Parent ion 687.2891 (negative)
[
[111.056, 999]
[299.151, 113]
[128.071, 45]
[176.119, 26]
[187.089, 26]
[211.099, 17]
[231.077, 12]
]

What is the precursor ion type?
[2M-H]-
Give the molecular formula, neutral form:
C17H20N4O4
Which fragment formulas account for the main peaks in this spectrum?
299.151 C16H19N4O2-; 111.056 C5H7N2O-
Tentative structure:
CC(C)c1nc(C2(NC(=O)c3cc(C(=O)O)ccn3)CCCC2)no1
Record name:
2-({1-[5-(propan-2-yl)-1,2,4-oxadiazol-3-yl]cyclopentyl}carbamoyl)pyridine-4-carboxylic acid
Instrument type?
Bruker timsTOF Pro 2
Energy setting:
60 eV
Collision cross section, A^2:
258.6
